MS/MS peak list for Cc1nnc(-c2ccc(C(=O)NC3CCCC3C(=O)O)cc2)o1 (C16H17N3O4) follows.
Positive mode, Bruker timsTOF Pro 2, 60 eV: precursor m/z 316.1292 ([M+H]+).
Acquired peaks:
187.0507:5 159.0563:10 149.0234:3 130.0430:2 118.0301:32 103.0552:7 103.0182:4 102.0472:3 95.0500:59 90.0348:100 89.0391:12 77.0396:14 67.0556:12 65.0391:3
Ion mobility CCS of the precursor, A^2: 247.7
